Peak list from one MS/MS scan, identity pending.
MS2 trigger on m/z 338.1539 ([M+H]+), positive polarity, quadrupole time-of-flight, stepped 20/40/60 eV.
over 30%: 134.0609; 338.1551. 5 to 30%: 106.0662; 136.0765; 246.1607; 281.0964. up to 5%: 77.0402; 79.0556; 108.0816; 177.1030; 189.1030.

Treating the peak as [M+H]+ leaves a neutral of 338.1539 - 1.0073 = 337.1466 Da.
The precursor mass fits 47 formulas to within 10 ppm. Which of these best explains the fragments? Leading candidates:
C14H17F2N7O +1.1 ppm, 100%
C16H23N3O3S +1.8 ppm, 100%
C11H18F3N7O2 -2.3 ppm, 100%
Fragment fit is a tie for C16H23N3O3S and C14H17F2N7O. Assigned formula C16H23N3O3S (+1.8 ppm, RDBE 7).
Can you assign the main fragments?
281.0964 C13H17N2O3S+, loss of C3H7N
246.1607 C14H20N3O+, loss of C2H4O2S
189.1030 C11H13N2O+, loss of C5H11NO2S
177.1030 C10H13N2O+, loss of C6H11NO2S
136.0765 C8H10NO+, loss of C8H14N2O2S
134.0609 C8H8NO+, loss of C8H16N2O2S
106.0662 C7H8N+, loss of C9H16N2O3S
Name: 3-[4-(2,6-dimethylpyridine-3-carbonyl)piperazin-1-yl]-1lambda6-thiolane-1,1-dione; Formula: C16H23N3O3S; SMILES: Cc1ccc(C(=O)N2CCN(C3CCS(=O)(=O)C3)CC2)c(C)n1
